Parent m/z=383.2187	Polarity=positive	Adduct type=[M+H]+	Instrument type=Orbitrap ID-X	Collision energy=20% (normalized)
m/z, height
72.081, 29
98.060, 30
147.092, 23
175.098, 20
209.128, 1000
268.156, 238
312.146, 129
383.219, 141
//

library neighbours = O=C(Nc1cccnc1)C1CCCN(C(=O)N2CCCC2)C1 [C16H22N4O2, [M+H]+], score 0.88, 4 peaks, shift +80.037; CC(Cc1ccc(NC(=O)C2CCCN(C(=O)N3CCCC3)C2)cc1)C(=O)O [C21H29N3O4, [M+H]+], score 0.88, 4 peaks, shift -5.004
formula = C20H26N6O2
fragments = 312.146 C16H18N5O2+; 268.156 C15H18N5+; 209.128 C11H17N2O2+
smiles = O=C(Nc1cnn(Cc2ccncc2)c1)C1CCCN(C(=O)N2CCCC2)C1
